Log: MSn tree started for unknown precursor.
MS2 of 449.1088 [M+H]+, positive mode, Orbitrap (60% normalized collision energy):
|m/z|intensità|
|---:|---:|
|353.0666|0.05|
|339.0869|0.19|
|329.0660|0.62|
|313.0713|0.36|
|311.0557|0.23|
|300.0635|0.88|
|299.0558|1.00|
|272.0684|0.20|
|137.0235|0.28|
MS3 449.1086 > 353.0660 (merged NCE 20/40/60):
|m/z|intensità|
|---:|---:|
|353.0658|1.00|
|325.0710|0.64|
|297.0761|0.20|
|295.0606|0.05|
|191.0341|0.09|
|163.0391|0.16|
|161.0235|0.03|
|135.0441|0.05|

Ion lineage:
C21H21O11+ -(C2H8O4)-> C19H13O7+
formula	C21H20O11
class	Phenylpropanoids and polyketides > Flavonoids > Flavonoid glycosides
smiles	O=c1cc(-c2ccc(O)c(O)c2)oc2c(C3OC(CO)C(O)C(O)C3O)c(O)cc(O)c12
name	Orientin
